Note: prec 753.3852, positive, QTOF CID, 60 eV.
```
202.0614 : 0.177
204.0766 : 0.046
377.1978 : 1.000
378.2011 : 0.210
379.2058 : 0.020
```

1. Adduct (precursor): [2M+H]+
2. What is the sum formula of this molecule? C22H24N4O2
3. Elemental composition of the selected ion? C44H49N8O4+
4. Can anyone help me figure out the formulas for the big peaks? 377.1978 C22H25N4O2+, 204.0766 C10H10N3O2+, 202.0614 C10H8N3O2+
5. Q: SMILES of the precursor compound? Cc1ccc(C2CCN(C(=O)c3ccc(=O)n(-c4cnn(C)c4)c3)C2)c(C)c1
6. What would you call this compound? 5-[3-(2,4-dimethylphenyl)pyrrolidine-1-carbonyl]-1-(1-methyl-1H-pyrazol-4-yl)-1,2-dihydropyridin-2-one
